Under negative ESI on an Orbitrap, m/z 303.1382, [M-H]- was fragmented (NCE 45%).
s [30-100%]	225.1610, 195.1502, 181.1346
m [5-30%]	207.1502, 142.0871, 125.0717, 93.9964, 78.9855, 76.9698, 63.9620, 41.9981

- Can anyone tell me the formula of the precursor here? C13H23N2O4S-
- Neutral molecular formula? C13H24N2O4S
- Structure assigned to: N-(1-methanesulfonylpiperidin-3-yl)-2-methyloxane-4-carboxamide
- Canonical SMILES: CC1CC(C(=O)NC2CCCN(S(C)(=O)=O)C2)CCO1
